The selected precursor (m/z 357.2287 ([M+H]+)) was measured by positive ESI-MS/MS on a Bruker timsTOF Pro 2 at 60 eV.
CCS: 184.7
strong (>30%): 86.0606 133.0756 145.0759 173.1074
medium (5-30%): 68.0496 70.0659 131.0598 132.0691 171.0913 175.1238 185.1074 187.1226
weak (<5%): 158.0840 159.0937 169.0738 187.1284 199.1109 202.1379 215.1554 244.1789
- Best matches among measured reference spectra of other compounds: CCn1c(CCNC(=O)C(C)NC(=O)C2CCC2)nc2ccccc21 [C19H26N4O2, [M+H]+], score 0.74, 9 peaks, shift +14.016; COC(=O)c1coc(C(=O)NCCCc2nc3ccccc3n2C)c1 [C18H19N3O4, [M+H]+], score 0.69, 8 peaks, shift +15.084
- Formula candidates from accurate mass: C12H30ClFN8O (-0.3 ppm), C20H28N4O2 (+0.6 ppm), C15H28F4N4O (+4.2 ppm), C12H33ClN8S (-6.5 ppm); 33 CHNOPSFCl formulas within 10 ppm
- Which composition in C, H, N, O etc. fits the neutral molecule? C20H28N4O2
- Parent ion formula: C20H29N4O2+
- Main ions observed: 173.1074 C11H13N2+, 145.0759 C9H9N2+, 133.0756 C8H9N2+, 86.0606 C4H8NO+, 68.0496 C4H6N+
- Please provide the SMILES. CC(C)n1c(C2CCCN(C(=O)C3CC(O)CN3)C2)nc2ccccc21
- Compound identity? 5-{3-[1-(propan-2-yl)-1H-1,3-benzodiazol-2-yl]piperidine-1-carbonyl}pyrrolidin-3-ol
